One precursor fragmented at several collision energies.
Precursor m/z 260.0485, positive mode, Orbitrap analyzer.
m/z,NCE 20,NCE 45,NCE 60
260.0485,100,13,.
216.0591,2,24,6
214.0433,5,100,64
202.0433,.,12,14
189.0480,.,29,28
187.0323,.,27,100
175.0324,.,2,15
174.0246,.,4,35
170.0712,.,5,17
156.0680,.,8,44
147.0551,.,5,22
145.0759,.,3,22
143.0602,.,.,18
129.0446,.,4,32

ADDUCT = [M+H]+
FORMULA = C12H9N3O2S
SMILES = O=C([O-])C[n+]1c(-c2cscn2)[nH]c2ccccc21
